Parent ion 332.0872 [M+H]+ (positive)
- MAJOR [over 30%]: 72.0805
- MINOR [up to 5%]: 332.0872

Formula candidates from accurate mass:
C18H18ClNOS (+0.5 ppm), C10H14ClN7O4 (+1.0 ppm), C15H13N3O6 (-1.5 ppm); 33 CHNOPSFCl formulas within 5 ppm
Formula:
C18H18ClNOS
Interpret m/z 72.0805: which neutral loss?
C14H9ClOS
Superclass/class:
Benzothiepins / Dibenzothiepins
Structure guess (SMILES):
CN(C)CCOC1=Cc2ccccc2Sc2ccc(Cl)cc21
Name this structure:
zotepine
Instrument:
Orbitrap ID-X
Collision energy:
NCE 15%
